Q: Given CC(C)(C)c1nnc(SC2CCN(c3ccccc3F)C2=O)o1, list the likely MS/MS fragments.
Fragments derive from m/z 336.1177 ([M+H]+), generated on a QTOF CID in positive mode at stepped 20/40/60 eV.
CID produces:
strong (>30%): 122.040 [C7H5FN+] 124.056 [C7H7FN+] 178.067 [C10H9FNO+] 210.039 [C10H9FNOS+] 336.118 [C16H19FN3O2S+]
medium (5-30%): 125.064 127.087 [C6H11N2O+] 182.044 [C9H9FNS+]
Collision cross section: 179.6
